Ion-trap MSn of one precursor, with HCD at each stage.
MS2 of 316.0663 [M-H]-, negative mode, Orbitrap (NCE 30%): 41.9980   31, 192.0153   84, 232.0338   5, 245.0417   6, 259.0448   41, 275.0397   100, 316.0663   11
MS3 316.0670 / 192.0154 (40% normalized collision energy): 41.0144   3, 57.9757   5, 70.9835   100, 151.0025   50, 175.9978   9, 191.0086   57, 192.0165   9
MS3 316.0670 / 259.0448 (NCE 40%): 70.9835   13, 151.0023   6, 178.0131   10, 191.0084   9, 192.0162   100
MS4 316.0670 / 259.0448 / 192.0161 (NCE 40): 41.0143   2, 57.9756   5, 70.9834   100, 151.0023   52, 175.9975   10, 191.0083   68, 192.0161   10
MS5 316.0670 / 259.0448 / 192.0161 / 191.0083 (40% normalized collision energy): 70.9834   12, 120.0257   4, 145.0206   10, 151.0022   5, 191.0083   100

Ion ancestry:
C14H11FN5OS-, minus C5H6N3O gives C9H5FN2S-
C14H11FN5OS-, minus C2H3NO gives C12H8FN4S-, minus C3H3N2 gives C9H5FN2S-, minus H gives C9H4FN2S-
{"formula": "C14H12FN5OS", "class": "Thiazoles", "smiles": "c1cc(F)ccc1-c1csc(NN=C(C)c2nonc2C)n1"}
